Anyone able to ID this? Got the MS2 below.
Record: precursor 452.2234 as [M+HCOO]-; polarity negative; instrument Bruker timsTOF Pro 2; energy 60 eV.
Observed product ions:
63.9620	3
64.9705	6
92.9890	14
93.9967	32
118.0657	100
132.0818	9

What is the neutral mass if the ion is [M+HCOO]-? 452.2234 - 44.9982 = 407.2252 Da.
Formula: C21H33N3O3S, +2.3 ppm, RDBE 7 (one of 59 candidates at 10 ppm).
Fragment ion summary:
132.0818 C9H10N-, loss of C13H24N2O5S
118.0657 C8H8N-, loss of C14H26N2O5S
93.9967 CH4NO2S-, loss of C21H30N2O3
92.9890 CH3NO2S-, loss of C21H31N2O3
64.9705 HO2S-, loss of C22H33N3O3
ID: CNS(=O)(=O)Cc1ccc(CNC(=O)NC2CCC3(CCCCC3)CC2)cc1  FORMULA: C21H33N3O3S
